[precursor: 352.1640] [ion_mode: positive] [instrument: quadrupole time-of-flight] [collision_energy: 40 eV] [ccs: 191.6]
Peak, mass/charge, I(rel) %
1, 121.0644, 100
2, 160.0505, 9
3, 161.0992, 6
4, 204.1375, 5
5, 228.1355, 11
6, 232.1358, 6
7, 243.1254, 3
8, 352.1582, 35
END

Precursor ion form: [M+Na]+. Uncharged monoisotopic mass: 329.1739. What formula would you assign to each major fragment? 232.1358 C14H18NO2+; 161.0992 C11H13O+; 160.0505 C8H6N3O+; 121.0644 C8H9O+. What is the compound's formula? C18H23N3O3. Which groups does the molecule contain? methoxy, urea, benzene ring. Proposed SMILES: COc1ccc(C2CCCCCN2C(=O)Nc2cc(C)on2)cc1.
